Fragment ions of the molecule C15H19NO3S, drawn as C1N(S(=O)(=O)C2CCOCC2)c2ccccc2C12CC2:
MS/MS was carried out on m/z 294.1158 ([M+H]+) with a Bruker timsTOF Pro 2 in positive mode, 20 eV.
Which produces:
117.058	45	C8H7N+
130.066	9	C9H8N+
144.081	10	C10H10N+
145.089	100	C10H11N+
146.096	37	C10H12N+
158.097	15
164.017	5	C8H6NOS+
192.048	21	C10H10NOS+
230.155	24
294.116	9	C15H20NO3S+
CCS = 164.1
